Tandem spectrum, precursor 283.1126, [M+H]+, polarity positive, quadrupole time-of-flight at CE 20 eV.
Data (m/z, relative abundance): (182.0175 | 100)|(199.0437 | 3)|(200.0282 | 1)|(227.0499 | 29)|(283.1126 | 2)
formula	C13H16ClFN4
smiles	CC(C)(C)NCc1cn(-c2cc(F)cc(Cl)c2)nn1
name	tert-butyl({[1-(3-chloro-5-fluorophenyl)-1H-1,2,3-triazol-4-yl]methyl})amine
